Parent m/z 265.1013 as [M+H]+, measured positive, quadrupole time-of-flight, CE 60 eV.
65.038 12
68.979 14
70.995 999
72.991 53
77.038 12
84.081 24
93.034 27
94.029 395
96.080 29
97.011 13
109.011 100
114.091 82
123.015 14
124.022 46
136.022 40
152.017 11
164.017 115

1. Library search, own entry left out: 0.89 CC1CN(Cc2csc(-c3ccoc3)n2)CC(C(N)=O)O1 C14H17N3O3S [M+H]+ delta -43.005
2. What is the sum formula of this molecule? C13H16N2O2S
3. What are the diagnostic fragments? 84.081 = tetrahydropyridinium (piperidine type)
4. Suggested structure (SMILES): C1CC(O)CN(Cc2csc(-c3ccco3)n2)C1
5. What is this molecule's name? 1-{[2-(furan-2-yl)-1,3-thiazol-4-yl]methyl}piperidin-3-ol
